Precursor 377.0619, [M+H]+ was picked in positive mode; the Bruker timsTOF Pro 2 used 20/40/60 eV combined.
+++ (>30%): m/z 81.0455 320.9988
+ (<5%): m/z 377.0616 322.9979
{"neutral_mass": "376.0535", "formula": "C16H17BrN4O2", "smiles": "CC(C)(C)n1cc(Cn2c(-c3cccc(Br)c3)noc2=O)cn1"}
